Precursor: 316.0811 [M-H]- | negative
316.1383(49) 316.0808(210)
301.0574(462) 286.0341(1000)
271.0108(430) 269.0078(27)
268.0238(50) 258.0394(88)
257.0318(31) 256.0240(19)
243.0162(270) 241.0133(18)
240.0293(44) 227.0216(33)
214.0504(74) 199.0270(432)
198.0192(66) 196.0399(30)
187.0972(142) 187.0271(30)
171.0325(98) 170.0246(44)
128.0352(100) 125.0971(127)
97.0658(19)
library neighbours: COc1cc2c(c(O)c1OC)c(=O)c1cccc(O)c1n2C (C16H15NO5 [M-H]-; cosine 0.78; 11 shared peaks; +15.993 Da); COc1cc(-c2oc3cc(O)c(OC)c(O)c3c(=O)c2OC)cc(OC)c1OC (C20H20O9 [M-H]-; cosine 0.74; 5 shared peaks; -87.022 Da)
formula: C16H15NO6
fragments: 301.0574 C15H11NO6-, 286.0341 C14H8NO6-, 258.0394 C13H8NO5-
neutral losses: CH3 (a methyl radical) to 301.0574
class: Benzoquinolines
smiles: COc1c(O)ccc2c(=O)c3c(O)cc(O)c(OC)c3n(C)c12
name: buxifoliadine-H
main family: Rutaceae
instrument: Orbitrap ID-X, MSn scans merged into one pseudo-MS2
collision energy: merged NCE 20/30/40/60
